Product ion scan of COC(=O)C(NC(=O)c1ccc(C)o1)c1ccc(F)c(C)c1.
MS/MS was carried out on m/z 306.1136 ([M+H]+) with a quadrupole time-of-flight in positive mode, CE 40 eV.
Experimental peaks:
dominant (above 30% of base peak) | 153.072 109.029
intermediate (5-30%) | 123.061 137.040
minor (below 5%) | 125.077 181.067 110.053 105.070
Ion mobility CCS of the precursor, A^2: 170.0
